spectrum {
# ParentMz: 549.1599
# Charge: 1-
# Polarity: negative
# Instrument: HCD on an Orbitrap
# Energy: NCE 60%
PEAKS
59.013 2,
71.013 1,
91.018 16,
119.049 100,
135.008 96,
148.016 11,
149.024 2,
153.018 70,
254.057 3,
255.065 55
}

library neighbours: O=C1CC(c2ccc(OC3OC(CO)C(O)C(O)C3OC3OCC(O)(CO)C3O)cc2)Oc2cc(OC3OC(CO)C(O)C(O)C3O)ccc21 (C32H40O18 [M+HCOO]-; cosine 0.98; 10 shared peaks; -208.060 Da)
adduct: [M-H]-
neutral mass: 550.1686
formula: C26H30O13
precursor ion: C26H29O13-
fragments: 255.065 C15H11O4-, 153.018 C7H5O4-, 135.008 C7H3O3-, 119.049 C8H7O-, 91.018 C6H3O-
class: Phenylpropanoids and polyketides > Flavonoids
groups: ketone, phenol, alcohol, glycoside, benzene ring
smiles: O=C(C=Cc1ccc(OC2OC(CO)C(O)C(O)C2OC2OCC(O)(CO)C2O)cc1)c1ccc(O)cc1O
name: Isoliquiritin apioside
